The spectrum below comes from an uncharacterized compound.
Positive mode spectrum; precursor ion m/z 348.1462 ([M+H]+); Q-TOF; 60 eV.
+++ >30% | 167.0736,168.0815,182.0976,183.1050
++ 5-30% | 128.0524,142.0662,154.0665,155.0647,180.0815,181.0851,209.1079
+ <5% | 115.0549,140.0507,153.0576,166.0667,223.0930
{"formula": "C19H17N5O2", "smiles": "Cc1ccc2nc(C3CC3)cc(-c3nc(Cc4noc(C)n4)no3)c2c1"}
